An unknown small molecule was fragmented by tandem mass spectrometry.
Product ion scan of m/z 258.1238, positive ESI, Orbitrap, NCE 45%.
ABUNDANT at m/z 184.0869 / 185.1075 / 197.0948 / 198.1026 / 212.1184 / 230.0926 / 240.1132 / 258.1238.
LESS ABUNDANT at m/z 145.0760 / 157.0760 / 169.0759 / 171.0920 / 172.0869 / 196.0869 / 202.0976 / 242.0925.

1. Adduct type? [M+H]+
2. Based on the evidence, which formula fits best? C14H15N3O2
3. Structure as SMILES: Cn1nc(C2CC2)c2c(C(=O)O)cc(C3CC3)nc21
